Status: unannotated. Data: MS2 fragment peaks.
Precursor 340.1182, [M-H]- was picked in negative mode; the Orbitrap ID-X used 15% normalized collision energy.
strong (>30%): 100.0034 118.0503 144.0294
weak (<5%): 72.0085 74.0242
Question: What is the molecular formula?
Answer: C19H19NO5
Question: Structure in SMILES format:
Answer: C(NC(=O)OCC1c2ccccc2-c2ccccc21)(C(=O)O)C(C)O
Question: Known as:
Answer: Fmoc-D-allo-Thr-OH
